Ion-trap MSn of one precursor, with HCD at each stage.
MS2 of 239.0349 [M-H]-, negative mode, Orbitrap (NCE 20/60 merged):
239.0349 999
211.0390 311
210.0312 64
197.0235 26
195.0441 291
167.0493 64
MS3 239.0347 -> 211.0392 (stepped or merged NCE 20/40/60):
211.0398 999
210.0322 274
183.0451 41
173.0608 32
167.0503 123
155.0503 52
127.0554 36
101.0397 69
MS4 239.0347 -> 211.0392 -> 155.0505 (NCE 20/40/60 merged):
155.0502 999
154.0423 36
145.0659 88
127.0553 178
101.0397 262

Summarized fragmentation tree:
C14H7O4- -(CO)-> C13H7O3- -(C2O2)-> C11H7O-
formula: C14H8O4
smiles: O=C1c2ccccc2C(=O)c2c(O)cc(O)cc21
name: Xanthopurpurin
main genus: Rubia
